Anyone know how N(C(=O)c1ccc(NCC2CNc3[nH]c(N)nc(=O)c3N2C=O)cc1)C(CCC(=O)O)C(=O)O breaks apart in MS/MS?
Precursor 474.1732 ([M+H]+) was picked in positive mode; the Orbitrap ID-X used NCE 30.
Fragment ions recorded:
[166.0723]=5 (C6H8N5O+)
[167.0749]=2
[208.0829]=6 (C8H10N5O2+)
[299.1255]=8 (C14H15N6O2+)
[317.1361]=3
[327.1203]=100 (C15H15N6O3+)
[345.1306]=4 (C15H17N6O4+)
